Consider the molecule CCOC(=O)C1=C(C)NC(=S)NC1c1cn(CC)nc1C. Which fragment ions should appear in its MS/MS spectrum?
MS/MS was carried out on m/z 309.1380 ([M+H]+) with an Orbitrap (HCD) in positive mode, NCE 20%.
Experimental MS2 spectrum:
111.0915 11% C6H11N2+, 155.0636 2% C7H11N2S+, 176.1181 3% C10H14N3+, 199.0533 17% C8H11N2O2S+, 204.1130 6% C11H14N3O+, 250.1546 9% C13H20N3O2+, 309.1376 100% C14H21N4O2S+.
